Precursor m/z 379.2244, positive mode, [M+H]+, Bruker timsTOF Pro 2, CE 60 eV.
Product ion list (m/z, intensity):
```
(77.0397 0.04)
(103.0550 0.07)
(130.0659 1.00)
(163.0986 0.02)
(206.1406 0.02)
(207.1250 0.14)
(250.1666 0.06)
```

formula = C21H26N6O
smiles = N1(c2cc(N3CCN(Cc4cccc5[nH]ccc45)CC3)ncn2)CCOCC1
